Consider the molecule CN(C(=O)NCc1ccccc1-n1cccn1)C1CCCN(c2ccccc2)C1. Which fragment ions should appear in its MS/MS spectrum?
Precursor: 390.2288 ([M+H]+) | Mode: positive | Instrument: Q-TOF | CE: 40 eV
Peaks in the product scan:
(130.0654,5) = C9H8N+;(132.0808,6) = C9H10N+;(157.0766,57) = C10H9N2+;(158.0968,7) = C11H12N+;(160.1127,100) = C11H14N+;(200.0827,2) = C11H10N3O+;(217.1343,3) = C13H17N2O+
